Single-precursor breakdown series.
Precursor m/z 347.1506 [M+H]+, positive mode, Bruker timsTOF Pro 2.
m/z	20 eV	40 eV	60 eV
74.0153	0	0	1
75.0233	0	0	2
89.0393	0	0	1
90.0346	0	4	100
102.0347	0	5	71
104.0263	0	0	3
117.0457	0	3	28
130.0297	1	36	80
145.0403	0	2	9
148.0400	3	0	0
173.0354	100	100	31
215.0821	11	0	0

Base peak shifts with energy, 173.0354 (C9H5N2O2+) first, then 90.0346 (C6H4N+) at the top of the ramp.
fragments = 215.0821 C12H11N2O2+, 173.0354 C9H5N2O2+, 130.0297 C8H4NO+, 117.0457 C7H5N2+, 102.0347 C7H4N+, 90.0346 C6H4N+
formula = C20H18N4O2
smiles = CC(C)c1noc(-c2ccccc2C(=O)Nc2ccc(CC#N)cc2)n1
name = N-[4-(cyanomethyl)phenyl]-2-[3-(propan-2-yl)-1,2,4-oxadiazol-5-yl]benzamide
